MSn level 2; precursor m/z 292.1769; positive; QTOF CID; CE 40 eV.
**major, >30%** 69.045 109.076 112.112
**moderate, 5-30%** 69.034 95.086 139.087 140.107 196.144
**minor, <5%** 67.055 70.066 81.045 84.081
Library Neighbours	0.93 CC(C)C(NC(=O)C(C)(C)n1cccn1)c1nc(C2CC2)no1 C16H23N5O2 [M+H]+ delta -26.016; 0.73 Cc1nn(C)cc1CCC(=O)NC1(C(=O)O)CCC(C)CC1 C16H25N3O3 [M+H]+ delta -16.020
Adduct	[M+H]+
Formula	C14H21N5O2
Smiles	Cc1noc(C(NC(=O)C(C)(C)n2cccn2)C(C)C)n1
